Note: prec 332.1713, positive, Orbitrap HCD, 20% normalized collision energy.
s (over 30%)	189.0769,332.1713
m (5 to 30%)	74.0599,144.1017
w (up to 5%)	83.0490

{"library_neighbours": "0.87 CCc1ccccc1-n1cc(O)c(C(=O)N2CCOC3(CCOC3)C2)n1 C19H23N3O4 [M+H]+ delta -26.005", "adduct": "[M+H]+", "candidate_formulas": "C16H29NO2S2 (+0.2 ppm), C12H25F3N3O2P (+1.1 ppm), C16H21N5O3 (-1.3 ppm), C15H25NO7 (+2.8 ppm); 19 CHNOPSFCl formulas within 5 ppm", "formula": "C16H21N5O3", "fragments": "189.0769 C9H9N4O+, 144.1017 C7H14NO2+, 74.0599 C3H8NO+", "smiles": "N(C(=O)N1CCOC2(CCOC2)C1)c1cnc2c(c1)c(C)nn2C"}
